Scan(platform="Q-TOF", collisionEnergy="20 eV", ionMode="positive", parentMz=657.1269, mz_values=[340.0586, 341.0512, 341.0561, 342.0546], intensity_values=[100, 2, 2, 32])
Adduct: [2M+Na]+
Formula: C14H12ClN5O2
